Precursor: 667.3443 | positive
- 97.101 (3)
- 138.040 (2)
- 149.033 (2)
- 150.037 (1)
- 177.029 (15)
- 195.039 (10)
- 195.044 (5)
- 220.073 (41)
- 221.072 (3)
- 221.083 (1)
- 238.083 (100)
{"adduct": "[2M+H]+", "formula": "C17H23N3O4", "smiles": "c1cnc2c(c1)oc(=O)n2CC(=O)NCCOC1CCCCC1C", "instrument": "Bruker timsTOF Pro 2", "collision_energy": "60 eV", "ccs": "250.7"}
